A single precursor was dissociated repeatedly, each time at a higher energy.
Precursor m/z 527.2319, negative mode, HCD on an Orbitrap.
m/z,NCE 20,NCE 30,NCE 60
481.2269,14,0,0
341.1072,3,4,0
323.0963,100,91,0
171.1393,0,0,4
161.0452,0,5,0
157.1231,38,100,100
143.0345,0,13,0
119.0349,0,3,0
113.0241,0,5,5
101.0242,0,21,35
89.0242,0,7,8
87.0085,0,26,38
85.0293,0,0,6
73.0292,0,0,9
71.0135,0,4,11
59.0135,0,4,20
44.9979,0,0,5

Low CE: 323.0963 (C12H19O10-) most intense. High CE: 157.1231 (C9H17O2-) most intense.
Question: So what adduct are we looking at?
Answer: [M+HCOO]-
Question: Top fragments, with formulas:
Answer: 481.2269 C21H37O12-; 323.0963 C12H19O10-; 157.1231 C9H17O2-; 143.0345 C6H7O4-; 101.0242 C4H5O3-; 87.0085 C3H3O3-; 71.0135 C3H3O2-; 59.0135 C2H3O2-
Question: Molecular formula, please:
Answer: C21H38O12
Question: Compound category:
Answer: Lipids and lipid-like molecules > Saccharolipids
Question: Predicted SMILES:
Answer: CC(C)CCCCCC(=O)OCC1OC(OC2OC(CO)C(O)C(O)C2O)C(O)C(O)C1O
